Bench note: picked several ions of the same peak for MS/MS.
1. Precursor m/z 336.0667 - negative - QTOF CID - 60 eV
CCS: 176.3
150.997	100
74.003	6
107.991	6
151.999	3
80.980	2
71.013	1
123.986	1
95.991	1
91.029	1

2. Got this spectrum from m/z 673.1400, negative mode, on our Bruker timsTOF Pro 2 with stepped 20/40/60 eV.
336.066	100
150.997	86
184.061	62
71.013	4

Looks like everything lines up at 337.0740 from 336.0667 as [M-H]-; 337.0736 from 673.1400 as [2M-H]- neutral.
FORMULA	C14H15N3O5S
FRAGMENTS	from the [2M-H]- precursor, 336.066 C14H14N3O5S-, 184.061 C8H10NO4-, 150.997 C6H3N2OS-, 71.013 C3H3O2-
SMILES	O=C(O)C1COCCN1C(=O)CCn1cnc2sccc2c1=O
